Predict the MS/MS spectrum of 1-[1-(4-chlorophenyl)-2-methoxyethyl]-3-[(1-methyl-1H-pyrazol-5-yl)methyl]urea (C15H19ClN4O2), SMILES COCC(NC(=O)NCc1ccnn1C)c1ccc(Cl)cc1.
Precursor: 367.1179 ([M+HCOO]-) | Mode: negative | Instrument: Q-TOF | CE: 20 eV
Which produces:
+++ (30-100%) at m/z 321.112 [C15H18ClN4O2-], 152.027 [C8H7ClN-].
++ (5-30%) at m/z 289.087 [C14H14ClN4O-], 152.083 [C7H10N3O-].
+ (0-5%) at m/z 111.000 [C6H4Cl-], 136.051 [C6H6N3O-].
Collision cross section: 203.5
